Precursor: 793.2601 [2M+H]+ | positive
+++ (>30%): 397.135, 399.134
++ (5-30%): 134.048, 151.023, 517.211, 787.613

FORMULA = C19H25ClN2O3S
FRAGMENTS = 397.135 C19H26ClN2O3S+
INSTRUMENT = Bruker timsTOF Pro 2
COLLISION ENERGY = 20 eV
CCS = 261.7
